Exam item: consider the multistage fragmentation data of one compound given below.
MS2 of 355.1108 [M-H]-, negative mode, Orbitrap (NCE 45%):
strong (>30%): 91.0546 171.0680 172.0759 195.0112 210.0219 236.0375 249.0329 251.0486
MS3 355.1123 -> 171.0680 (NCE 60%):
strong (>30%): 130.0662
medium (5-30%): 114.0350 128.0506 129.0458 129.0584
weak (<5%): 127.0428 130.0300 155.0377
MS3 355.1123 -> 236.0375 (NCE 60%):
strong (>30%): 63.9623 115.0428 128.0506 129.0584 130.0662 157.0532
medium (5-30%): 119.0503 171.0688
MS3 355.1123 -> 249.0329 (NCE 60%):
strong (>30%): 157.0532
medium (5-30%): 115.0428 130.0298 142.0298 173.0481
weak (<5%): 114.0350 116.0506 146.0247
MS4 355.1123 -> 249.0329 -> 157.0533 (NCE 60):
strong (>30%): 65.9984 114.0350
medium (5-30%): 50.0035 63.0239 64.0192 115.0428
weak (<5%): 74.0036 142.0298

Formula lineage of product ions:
C19H19N2O3S- -(C8H10NO2S)-> C11H9NO-
C19H19N2O3S- -(C8H9N)-> C11H10NO3S-
C19H19N2O3S- -(C8H10)-> C11H9N2O3S- -(CH2NO2S)-> C10H7NO-
- Suggest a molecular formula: C19H20N2O3S
- Best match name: 4-(3,5-DIMETHYL-1,2-OXAZOL-4-YL)-N-(2-PHENYLETHYL)BENZENE-1-SULFONAMIDE
- Annotated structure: Cc1noc(C)c1-c1ccc(S(=O)(=O)NCCc2ccccc2)cc1
